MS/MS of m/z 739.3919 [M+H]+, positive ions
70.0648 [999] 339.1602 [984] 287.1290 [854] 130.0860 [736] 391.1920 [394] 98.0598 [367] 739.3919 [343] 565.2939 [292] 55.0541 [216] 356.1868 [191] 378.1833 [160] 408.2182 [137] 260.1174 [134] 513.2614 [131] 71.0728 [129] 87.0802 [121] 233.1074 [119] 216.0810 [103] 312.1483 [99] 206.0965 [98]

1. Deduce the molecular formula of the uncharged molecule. C40H50N8O6
2. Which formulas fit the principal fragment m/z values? 391.1920 C26H23N4+; 339.1602 C22H19N4+; 287.1290 C18H15N4+; 130.0860 C6H12NO2+; 70.0648 C4H8N+
3. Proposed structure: COC(=O)NC(C(=O)N1CCCC1c1ncc(-c2ccc(-c3ccc(-c4cnc(C5CCCN5C(=O)C(NC(=O)OC)C(C)C)[nH]4)cc3)cc2)[nH]1)C(C)C
4. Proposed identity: Daclatasvir
5. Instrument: Orbitrap ID-X, MSn scans merged into one pseudo-MS2
6. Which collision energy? merged NCE 20/40/45/60
